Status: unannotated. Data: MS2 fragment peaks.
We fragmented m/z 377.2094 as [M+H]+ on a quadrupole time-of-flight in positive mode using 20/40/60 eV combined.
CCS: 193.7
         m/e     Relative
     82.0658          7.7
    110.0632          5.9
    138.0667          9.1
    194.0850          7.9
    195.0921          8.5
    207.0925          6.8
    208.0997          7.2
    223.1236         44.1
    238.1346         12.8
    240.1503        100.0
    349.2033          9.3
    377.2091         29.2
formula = C21H24N6O
smiles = N1(C(=O)CCCc2c[nH]nn2)CCC(c2nccc(-c3ccccc3)n2)CC1
